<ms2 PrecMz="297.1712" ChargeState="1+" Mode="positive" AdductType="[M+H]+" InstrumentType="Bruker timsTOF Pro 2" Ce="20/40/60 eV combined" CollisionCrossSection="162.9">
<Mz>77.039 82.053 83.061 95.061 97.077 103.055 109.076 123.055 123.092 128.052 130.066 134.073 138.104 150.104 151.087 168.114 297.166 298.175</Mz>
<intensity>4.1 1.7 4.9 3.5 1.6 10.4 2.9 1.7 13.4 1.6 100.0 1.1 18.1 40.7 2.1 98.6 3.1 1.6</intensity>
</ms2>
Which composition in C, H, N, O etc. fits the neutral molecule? C17H20N4O
2D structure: C1COC(c2nccn2C)C1NCc1cccc2cc[nH]c12
